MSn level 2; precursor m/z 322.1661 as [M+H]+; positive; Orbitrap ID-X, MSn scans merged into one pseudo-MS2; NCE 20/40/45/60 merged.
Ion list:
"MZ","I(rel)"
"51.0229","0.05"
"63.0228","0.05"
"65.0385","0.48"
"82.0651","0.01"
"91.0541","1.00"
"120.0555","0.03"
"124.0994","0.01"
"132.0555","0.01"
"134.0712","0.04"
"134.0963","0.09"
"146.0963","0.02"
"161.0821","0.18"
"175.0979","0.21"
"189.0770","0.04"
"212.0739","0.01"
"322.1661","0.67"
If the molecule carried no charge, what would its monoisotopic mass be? 321.1590. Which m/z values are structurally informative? 91.0541 = benzyl/tropylium. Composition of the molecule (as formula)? C18H19N5O. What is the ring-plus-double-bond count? 12. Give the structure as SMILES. Cn1c(N2CCN(Cc3ccccc3)C(=O)C2)nc2cccnc21.
